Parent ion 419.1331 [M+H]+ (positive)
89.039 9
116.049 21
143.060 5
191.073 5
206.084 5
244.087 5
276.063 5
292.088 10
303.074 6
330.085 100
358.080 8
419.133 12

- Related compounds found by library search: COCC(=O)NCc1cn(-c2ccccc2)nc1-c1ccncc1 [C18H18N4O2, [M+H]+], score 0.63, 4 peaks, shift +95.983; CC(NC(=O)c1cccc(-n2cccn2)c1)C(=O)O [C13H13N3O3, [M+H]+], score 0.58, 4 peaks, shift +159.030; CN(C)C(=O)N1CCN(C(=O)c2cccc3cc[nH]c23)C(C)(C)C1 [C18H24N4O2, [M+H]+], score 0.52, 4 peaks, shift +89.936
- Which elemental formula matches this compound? C20H17F3N4O3
- Formula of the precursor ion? C20H18F3N4O3+
- What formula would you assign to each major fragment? 330.085 C17H11F3N3O+; 292.088 C17H11FN3O+; 116.049 C8H6N+
- Lost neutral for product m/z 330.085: C3H7NO2
- What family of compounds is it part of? Diazines / Pyrimidines and pyrimidine derivatives
- Name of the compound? GNF-5
- Which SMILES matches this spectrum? O=C(NCCO)c1cccc(-c2cc(Nc3ccc(OC(F)(F)F)cc3)ncn2)c1
- Which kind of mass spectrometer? Orbitrap ID-X, MSn scans merged into one pseudo-MS2
- Collision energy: NCE 20/40/45/60 merged
